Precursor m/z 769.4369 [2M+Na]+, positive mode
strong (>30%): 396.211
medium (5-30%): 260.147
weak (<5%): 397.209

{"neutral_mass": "373.2226", "formula": "C18H27N7O2", "rdbe": "9", "smiles": "CN(C)c1cc(N2CC(O)CC2CNC(=O)CCc2nccn2C)ncn1", "instrument": "Bruker timsTOF Pro 2", "collision_energy": "60 eV", "ccs": "265.9"}
